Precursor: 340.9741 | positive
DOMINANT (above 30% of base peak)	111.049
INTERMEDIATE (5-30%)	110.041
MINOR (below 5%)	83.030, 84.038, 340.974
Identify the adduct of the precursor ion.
[M+H]+
Provide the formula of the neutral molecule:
C13H7BrF2N2O2
Elucidated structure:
O=c1oc2cc(F)c(Br)cc2n1Cc1cncc(F)c1
Which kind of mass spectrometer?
Bruker timsTOF Pro 2
Energy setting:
40 eV
Collision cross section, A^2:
170.1
